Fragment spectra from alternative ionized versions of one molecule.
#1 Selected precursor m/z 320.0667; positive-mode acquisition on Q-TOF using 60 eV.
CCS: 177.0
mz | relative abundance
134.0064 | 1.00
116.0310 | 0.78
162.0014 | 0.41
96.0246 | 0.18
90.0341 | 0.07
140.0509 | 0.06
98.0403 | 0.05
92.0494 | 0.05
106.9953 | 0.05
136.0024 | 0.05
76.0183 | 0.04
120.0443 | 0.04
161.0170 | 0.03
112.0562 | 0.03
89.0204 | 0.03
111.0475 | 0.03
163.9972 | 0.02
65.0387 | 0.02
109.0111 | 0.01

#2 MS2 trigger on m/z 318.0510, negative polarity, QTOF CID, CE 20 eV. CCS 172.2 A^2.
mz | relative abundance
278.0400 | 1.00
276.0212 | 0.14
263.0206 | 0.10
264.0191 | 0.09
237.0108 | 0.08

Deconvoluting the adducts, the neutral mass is 319.0594 from 320.0667 as [M+H]+; 319.0583 from 318.0510 as [M-H]-.
FORMULA: C15H11F2N3OS
FRAGMENTS: from the [M-H]- precursor, 278.0400 C15H8N3OS-
SMILES: CC(NC(=O)c1ccc2ncsc2c1)c1c(F)cncc1F
